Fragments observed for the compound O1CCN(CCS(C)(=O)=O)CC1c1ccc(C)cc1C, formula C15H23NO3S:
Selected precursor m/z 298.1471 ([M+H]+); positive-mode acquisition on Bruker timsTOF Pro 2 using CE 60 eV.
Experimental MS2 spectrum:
145.0883[999] / 158.0965[887] / 131.0856[884] / 144.0810[832] / 105.0700[660] / 130.0703[589] / 91.0544[510] / 115.0544[363] / 129.0699[351] / 172.1124[340] / 116.0616[297] / 160.1121[268] / 119.0859[208] / 132.0849[202]
Ion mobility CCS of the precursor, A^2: 171.2
